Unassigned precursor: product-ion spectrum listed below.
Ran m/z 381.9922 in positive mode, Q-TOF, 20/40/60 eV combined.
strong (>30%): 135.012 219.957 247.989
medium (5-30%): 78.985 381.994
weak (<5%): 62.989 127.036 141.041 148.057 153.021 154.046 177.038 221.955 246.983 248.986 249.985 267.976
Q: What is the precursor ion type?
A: [M+H]+
Q: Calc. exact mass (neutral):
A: 380.9846
Q: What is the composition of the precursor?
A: C13H15BrF2NO3S+
Q: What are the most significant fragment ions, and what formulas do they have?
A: 247.989 C9H9BrF2N+, 219.957 C7H5BrF2N+, 135.012 C4H7O3S+
Q: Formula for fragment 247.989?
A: C9H9BrF2N+
Q: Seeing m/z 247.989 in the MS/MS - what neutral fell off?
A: C4H6O3S
Q: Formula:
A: C13H14BrF2NO3S
Q: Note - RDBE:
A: 6
Q: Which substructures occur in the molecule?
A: amide, benzene ring, aryl fluoride, aryl bromide
Q: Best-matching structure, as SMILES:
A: CC(C(=O)N1CCCc2c(Br)c(F)cc(F)c21)S(C)(=O)=O
